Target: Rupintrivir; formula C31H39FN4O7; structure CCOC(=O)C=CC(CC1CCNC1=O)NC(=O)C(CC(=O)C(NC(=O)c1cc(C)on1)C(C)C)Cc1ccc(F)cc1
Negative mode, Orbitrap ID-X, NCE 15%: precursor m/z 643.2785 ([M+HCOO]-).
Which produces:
| m/z | rel. int. |
|---|---|
| 82.0297 | 999 |
| 181.0981 | 295 |
| 514.2344 | 417 |
| 597.2714 | 155 |
